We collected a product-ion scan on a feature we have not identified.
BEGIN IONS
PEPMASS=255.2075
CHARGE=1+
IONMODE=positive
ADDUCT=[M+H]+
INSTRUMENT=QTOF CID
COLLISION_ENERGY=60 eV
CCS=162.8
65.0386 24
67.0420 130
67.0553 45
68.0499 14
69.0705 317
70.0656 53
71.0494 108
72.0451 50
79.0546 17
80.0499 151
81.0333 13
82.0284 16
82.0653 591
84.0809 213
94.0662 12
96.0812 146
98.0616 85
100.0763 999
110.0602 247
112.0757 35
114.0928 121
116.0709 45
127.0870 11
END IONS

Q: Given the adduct [M+H]+, what is the neutral mass? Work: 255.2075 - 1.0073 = 254.2002 Da.
Mass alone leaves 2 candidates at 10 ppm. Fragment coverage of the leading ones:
C14H26N2O2 +3.1 ppm, 100%
C7H23FN8O +9.2 ppm, 0%
Selected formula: C14H26N2O2 (error +3.1 ppm, RDBE 3).
Interpreting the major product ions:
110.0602 C6H8NO+, loss of C8H19NO
100.0763 C5H10NO+, loss of C9H17NO
84.0809 C5H10N+, loss of C9H17NO2; tetrahydropyridinium (piperidine type)
82.0653 C5H8N+, loss of C9H19NO2
69.0705 C5H9+, loss of C9H18N2O2
Conclusion: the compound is NC(=O)C1(O)CCCN(CC2CCCCCC2)C1, formula C14H26N2O2.
